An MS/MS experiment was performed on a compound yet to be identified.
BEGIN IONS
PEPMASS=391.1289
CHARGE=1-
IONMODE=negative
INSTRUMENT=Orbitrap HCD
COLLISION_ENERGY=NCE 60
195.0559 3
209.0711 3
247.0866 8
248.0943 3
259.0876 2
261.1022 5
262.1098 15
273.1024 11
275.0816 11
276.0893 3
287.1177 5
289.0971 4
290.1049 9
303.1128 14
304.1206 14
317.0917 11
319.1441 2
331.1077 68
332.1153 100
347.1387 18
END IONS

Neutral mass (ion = [M-H]-): 391.1289 + 1.0073 = 392.1362 Da.
75 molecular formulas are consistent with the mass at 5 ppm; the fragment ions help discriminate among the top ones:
C16H21N6O4P 0.0 ppm, 99%
C14H21F5N2O5 -2.3 ppm, 99%
C11H24F3N6O2PS -2.4 ppm, 99%
C22H20N2O5 -2.7 ppm, 99%
Equal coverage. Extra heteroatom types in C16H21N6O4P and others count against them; C22H20N2O5 stands (-2.7 ppm, RDBE 14).
Product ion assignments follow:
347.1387 C21H19N2O3-, loss of carbon dioxide (CO2)
332.1153 C20H16N2O3-, loss of C2H3O2
331.1077 C20H15N2O3-, loss of C2H4O2
317.0917 C19H13N2O3-, loss of C3H6O2
303.1128 C19H15N2O2-, loss of C3H4O3
287.1177 C19H15N2O-, loss of C3H4O4
275.0816 C17H11N2O2-, loss of C5H8O3
273.1024 C18H13N2O-, loss of C4H6O4
247.0866 C16H11N2O-, loss of C6H8O4
Fragment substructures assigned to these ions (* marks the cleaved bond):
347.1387 *Cc1c(C(*)(O)CC)cc2n(c1=O)Cc1c-2nc2ccc(O)cc2c1CC
332.1153 *c1c(C(*)(O)CC)cc2n(c1=O)Cc1c-2nc2ccc(O)cc2c1CC
331.1077 *c1c(C(*)(O)CC)cc2n(c1=O)Cc1c-2nc2ccc(O)cc2c1CC
275.0816 *c1cc2n(c(=O)c1*)Cc1c-2nc2ccc(O)cc2c1CC
Verdict: 7-Ethyl-10-hydroxycamptothecin, formula C22H20N2O5, SMILES c1cc2nc3c(c(CC)c2cc1O)Cn1c-3cc2c(c1=O)COC(=O)C2(O)CC.
